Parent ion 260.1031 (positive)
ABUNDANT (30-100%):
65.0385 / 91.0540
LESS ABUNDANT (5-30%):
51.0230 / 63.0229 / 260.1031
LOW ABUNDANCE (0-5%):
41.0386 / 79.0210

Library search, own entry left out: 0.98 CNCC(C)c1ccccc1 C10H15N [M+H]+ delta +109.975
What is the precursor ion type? [M+H]+
What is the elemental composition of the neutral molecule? C13H13N3O3
Which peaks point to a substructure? 91.0540 = benzyl/tropylium
Double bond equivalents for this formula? 9
Structural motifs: ketone; benzene ring; pyrimidine
Identify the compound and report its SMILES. CC(=O)c1c(N)n(Cc2ccccc2)c(=O)[nH]c1=O
Instrument: Orbitrap ID-X, MSn scans merged into one pseudo-MS2
Energy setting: NCE 20/30/40/60 merged
